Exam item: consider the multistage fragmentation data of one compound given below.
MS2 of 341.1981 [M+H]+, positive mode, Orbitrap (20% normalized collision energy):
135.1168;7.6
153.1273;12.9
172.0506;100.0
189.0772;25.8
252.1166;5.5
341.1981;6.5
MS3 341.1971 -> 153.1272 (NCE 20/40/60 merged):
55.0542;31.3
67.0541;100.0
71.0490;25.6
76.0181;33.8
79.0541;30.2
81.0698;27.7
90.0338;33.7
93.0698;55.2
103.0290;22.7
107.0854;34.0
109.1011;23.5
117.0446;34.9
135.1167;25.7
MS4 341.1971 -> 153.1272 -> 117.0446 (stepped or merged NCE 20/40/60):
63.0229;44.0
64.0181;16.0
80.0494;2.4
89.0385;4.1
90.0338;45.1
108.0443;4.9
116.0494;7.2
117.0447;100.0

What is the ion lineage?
C19H25N4O2+ -(C9H8N4O)-> C10H17O+
Question: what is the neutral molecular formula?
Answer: C19H24N4O2
Question: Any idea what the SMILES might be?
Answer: O=C(NC1CCOC2(CCCCC2)C1)c1cccnc1-n1cccn1
